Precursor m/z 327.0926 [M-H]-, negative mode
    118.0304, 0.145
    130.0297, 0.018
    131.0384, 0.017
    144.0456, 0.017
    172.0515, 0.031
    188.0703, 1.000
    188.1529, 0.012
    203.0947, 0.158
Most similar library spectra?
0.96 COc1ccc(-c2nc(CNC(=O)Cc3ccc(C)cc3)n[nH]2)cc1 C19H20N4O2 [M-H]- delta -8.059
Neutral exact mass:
328.0994
Formula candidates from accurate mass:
C16H16N4O2S (+1.5 ppm), C21H13FN2O (-4.0 ppm), C11H22FN2O4PS (-7.1 ppm), C18H14F2N2O2 (-7.5 ppm), C12H19ClF6O (-9.1 ppm); 72 CHNOPSFCl formulas within 10 ppm
Composition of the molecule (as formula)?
C16H16N4O2S
Major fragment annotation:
203.0947 C10H11N4O-, 172.0515 C9H6N3O-
Structure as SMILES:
COc1ccc(-c2nc(CNC(=O)Cc3cccs3)n[nH]2)cc1
MS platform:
Bruker timsTOF Pro 2
CE:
40 eV
Collision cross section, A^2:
187.3
